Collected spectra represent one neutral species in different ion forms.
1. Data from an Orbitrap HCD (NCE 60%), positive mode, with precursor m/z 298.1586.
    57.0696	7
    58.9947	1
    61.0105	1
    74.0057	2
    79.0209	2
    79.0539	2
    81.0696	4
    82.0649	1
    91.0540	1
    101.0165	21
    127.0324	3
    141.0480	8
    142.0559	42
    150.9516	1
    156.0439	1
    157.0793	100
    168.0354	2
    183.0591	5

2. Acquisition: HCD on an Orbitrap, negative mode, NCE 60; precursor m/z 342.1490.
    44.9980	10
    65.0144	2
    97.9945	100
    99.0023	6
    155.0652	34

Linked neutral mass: 297.1513 from 298.1586 as [M+H]+, 297.1508 from 342.1490 as [M+HCOO]-
Write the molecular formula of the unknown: C14H23N3O2S
Can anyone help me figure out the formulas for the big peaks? from the [M+H]+ precursor, 157.0793 C7H13N2S+; 142.0559 C6H10N2S+; 141.0480 C6H9N2S+; 101.0165 C3H5N2S+; 57.0696 C4H9+
Structure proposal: CC(C)(C)c1cnc(NC(=O)NC2CC(O)C2(C)C)s1
